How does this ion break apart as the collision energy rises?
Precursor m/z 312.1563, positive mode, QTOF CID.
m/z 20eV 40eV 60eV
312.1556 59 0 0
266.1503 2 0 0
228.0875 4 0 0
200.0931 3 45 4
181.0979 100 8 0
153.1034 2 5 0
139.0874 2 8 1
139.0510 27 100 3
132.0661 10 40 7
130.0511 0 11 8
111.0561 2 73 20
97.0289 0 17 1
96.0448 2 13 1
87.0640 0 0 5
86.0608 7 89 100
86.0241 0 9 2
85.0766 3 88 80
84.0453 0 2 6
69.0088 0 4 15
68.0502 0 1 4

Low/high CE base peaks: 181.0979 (C9H13N2O2+) / 86.0608 (C4H8NO+).
Adduct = [M+H]+
Fragments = 200.0931 C9H14NO4+, 181.0979 C9H13N2O2+, 139.0510 C6H7N2O2+, 132.0661 C5H10NO3+, 130.0511 C5H8NO3+, 111.0561 C5H7N2O+, 97.0289 C5H5O2+, 96.0448 C5H6NO+
Formula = C14H21N3O5
Smiles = CCCc1noc(CCCC(=O)N2CCOC(C(=O)O)C2)n1
